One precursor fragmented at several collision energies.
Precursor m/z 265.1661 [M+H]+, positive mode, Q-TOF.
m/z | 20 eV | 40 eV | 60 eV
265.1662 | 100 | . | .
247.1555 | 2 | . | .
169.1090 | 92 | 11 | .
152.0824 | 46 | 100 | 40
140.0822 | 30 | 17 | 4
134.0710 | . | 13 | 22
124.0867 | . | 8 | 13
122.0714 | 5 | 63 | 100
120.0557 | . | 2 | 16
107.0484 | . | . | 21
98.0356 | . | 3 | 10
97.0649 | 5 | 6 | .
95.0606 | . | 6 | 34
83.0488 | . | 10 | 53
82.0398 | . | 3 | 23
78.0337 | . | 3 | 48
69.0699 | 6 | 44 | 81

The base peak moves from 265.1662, C13H21N4O2+, at the lowest energy to 122.0714, C6H8N3+, at the highest.
Formula	C13H20N4O2
Smiles	O=C(NCC1CCOC1c1ncn[nH]1)C1CCCC1
Name	rac-N-{[(2R,3R)-2-(1H-1,2,4-triazol-5-yl)oxolan-3-yl]methyl}cyclopentanecarboxamide
